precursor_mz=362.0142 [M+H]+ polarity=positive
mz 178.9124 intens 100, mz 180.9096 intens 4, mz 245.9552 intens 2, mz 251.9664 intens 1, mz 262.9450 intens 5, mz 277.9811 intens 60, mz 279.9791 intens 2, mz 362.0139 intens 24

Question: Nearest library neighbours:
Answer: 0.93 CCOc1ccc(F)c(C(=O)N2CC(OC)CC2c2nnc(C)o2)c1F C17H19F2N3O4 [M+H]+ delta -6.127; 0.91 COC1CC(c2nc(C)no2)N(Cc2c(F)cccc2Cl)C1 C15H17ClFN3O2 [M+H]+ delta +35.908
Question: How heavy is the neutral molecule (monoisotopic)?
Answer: 361.0055
Question: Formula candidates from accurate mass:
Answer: C10H12N5O4PS2 (+0.3 ppm), C16H8FNO6S (+3.6 ppm), C13H13Cl2N3O3S (+4.0 ppm), C15H8ClN3O6 (-9.0 ppm); 134 CHNOPSFCl formulas within 10 ppm
Question: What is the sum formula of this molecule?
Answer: C13H13Cl2N3O3S
Question: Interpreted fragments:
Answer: 277.9811 C10H10Cl2NO2S+, 178.9124 C5HCl2OS+
Question: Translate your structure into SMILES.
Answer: COC1CC(c2nnc(C)o2)N(C(=O)c2cc(Cl)sc2Cl)C1
Question: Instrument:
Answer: Bruker timsTOF Pro 2
Question: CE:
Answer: 20 eV
Question: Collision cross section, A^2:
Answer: 177.0
